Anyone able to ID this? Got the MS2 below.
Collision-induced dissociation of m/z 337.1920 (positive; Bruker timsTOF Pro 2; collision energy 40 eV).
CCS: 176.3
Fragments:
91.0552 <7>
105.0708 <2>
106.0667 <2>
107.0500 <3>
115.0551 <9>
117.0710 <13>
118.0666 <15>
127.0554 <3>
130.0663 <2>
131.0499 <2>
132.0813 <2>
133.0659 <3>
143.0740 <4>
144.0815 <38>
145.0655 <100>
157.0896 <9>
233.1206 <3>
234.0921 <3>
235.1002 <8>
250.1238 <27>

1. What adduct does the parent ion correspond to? [M+H]+
2. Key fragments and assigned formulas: 250.1238 C17H16NO+; 235.1002 C16H13NO+; 157.0896 C11H11N+; 145.0655 C10H9O+; 144.0815 C10H10N+; 118.0666 C8H8N+; 117.0710 C9H9+; 115.0551 C9H7+
3. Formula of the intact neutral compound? C21H24N2O2
4. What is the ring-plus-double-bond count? 11
5. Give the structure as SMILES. c1ccc(NCC2=Cc3ccccc3OC2)c(CN2CCOCC2)c1
